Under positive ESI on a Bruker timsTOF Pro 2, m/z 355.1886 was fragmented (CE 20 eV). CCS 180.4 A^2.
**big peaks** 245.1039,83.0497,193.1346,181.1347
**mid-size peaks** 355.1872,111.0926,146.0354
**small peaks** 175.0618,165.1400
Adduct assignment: [M+H]+
What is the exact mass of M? 354.1804
Which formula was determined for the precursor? C18H23N6O2+
Annotate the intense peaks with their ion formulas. 245.1039 C12H13N4O2+; 193.1346 C11H17N2O+; 181.1347 C10H17N2O+; 111.0926 C6H11N2+; 83.0497 C5H7O+
Composition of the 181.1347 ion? C10H17N2O+
The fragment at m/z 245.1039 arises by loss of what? C6H10N2
Deduce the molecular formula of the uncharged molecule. C18H22N6O2
DBE: 11
Structural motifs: amide; benzene ring; pyrazole
Top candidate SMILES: Cc1c(C2OCCC2CNC(=O)c2ccc3[nH]nnc3c2)c(C)nn1C
